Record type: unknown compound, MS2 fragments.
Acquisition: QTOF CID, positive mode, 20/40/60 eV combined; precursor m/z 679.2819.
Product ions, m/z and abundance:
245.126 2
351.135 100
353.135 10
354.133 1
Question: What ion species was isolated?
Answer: [2M+Na]+
Question: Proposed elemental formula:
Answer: C15H24N2O4S
Question: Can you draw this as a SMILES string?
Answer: Cc1occc1C(=O)N1CCCC(CNS(=O)(=O)C(C)C)C1
